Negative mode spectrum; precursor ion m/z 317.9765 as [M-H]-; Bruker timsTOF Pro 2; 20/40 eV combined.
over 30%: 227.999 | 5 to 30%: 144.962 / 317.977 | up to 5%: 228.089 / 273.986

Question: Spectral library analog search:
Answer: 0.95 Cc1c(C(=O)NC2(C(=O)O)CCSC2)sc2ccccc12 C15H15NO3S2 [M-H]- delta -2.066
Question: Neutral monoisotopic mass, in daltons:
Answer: 318.9837
Question: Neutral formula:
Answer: C12H11Cl2NO3S
Question: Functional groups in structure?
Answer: carboxylic acid, amide, thioether, benzene ring, aryl chloride
Question: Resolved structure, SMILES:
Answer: O=C(NC1(C(=O)O)CCSC1)c1cc(Cl)ccc1Cl
